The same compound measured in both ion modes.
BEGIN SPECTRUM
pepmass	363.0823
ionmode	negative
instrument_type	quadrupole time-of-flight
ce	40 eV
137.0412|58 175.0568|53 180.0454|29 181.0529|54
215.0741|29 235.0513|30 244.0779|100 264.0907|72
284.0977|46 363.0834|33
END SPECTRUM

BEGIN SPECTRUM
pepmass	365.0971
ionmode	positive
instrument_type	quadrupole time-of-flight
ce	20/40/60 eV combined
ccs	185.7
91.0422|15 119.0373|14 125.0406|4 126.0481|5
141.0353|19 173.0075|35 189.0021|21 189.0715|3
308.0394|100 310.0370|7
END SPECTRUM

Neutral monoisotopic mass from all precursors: 364.0896 from 363.0823 as [M-H]-; 364.0898 from 365.0971 as [M+H]+.
- Molecular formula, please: C17H17FN2O4S
- Translate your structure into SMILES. COc1ccc(S(=O)(=O)Nc2cccc(C(=O)NC3CC3)c2)c(F)c1
